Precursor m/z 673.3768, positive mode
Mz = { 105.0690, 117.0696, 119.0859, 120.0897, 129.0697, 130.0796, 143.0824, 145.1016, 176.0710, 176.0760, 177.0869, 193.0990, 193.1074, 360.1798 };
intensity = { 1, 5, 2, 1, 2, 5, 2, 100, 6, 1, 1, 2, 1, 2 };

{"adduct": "[2M+H]+", "formula": "C21H24N2O2", "smiles": "CC(=O)NCc1ccc(C(=O)NC(c2ccc(C)cc2)C2CC2)cc1", "name": "N-[cyclopropyl(4-methylphenyl)methyl]-4-(acetamidomethyl)benzamide", "instrument": "Bruker timsTOF Pro 2", "collision_energy": "60 eV", "ccs": "262.2"}
